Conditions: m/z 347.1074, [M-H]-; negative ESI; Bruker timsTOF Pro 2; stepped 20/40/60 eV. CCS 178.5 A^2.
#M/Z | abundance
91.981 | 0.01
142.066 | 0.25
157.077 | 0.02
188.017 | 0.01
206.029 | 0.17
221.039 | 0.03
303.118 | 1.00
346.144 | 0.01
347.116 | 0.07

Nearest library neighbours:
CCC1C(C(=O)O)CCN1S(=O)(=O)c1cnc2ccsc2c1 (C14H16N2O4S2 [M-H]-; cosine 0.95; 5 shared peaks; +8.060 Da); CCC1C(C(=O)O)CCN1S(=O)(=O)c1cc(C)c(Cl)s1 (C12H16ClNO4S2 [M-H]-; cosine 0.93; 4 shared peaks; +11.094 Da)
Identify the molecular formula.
C17H20N2O4S
NEUTRAL_LOSSES:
CO2 (carbon dioxide) to 303.118
Groups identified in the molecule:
carboxylic acid, sulfonamide, benzene ring, pyridine, pyrrolidine
Top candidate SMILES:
CCC1C(C(=O)O)CCN1S(=O)(=O)c1c(C)ccc2ncccc12
